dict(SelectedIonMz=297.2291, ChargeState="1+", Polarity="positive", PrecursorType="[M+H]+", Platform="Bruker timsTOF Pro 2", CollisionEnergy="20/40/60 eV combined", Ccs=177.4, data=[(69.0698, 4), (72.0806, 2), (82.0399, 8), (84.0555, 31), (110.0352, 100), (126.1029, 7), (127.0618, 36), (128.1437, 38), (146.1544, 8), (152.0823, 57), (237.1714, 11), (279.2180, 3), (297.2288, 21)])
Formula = C15H28N4O2
Groups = alcohol; urea; pyrazole
Smiles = CCCC(O)(CCC)CNC(=O)Nc1ccnn1C(C)C
